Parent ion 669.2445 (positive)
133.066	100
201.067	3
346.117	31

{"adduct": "[2M+Na]+", "formula": "C18H17N3O3", "groups": "benzene ring", "smiles": "c1cc2c(cc1Cc1noc(-c3noc4c3CCCC4)n1)CCO2", "name": "3-{3-[(2,3-dihydro-1-benzofuran-5-yl)methyl]-1,2,4-oxadiazol-5-yl}-4,5,6,7-tetrahydro-1,2-benzoxazole", "instrument": "Bruker timsTOF Pro 2", "collision_energy": "60 eV", "ccs": "241.4"}
